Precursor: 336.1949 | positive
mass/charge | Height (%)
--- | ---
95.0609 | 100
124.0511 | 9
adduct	[M+H]+
candidate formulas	C15H22FN7O (+1.9 ppm), C15H25N7S (-4.7 ppm), C18H21N7 (+5.3 ppm); 27 CHNOPSFCl formulas within 10 ppm
formula	C15H22FN7O
fragments	124.0511 C5H6N3O+, 95.0609 C5H7N2+
groups	tertiary amine; urea; pyrrolidine; pyrazole
smiles	c1cc(NC(=O)NCC2CC(F)CN2Cc2cnn(C)c2)n(C)n1
instrument	Bruker timsTOF Pro 2
collision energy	40 eV
ccs	180.4
